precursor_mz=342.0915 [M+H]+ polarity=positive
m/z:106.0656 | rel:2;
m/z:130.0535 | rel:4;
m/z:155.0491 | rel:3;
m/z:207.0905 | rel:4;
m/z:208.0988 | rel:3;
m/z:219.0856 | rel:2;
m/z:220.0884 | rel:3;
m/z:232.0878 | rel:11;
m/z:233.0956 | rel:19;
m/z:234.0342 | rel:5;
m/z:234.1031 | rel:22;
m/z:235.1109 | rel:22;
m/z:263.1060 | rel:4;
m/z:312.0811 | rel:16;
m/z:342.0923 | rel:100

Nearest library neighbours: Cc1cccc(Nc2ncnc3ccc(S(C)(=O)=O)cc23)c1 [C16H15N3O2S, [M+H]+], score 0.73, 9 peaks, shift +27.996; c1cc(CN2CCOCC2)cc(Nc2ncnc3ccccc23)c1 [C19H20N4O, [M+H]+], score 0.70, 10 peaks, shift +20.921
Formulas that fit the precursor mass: C17H15N3O3S (+2.4 ppm), C13H19F3NO2PS (+4.7 ppm), C12H21FNO5PS (-5.8 ppm), C7H16ClF4N7S (+8.7 ppm); 86 CHNOPSFCl formulas within 10 ppm
MolecularFormula: C17H15N3O3S
Give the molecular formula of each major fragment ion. 312.0811 C16H14N3O2S+, 263.1060 C16H13N3O+, 234.1031 C15H12N3+, 232.0878 C15H10N3+, 130.0535 C8H6N2+
Identify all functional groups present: sulfone, aniline nitrogen, benzene ring, pyrimidine
Elucidated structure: CS(=O)(=O)c1ccc2ncnc(Nc3ccc4c(c3)COC4)c2c1
MS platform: Bruker timsTOF Pro 2
CE: 20/40/60 eV combined
CCS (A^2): 187.8
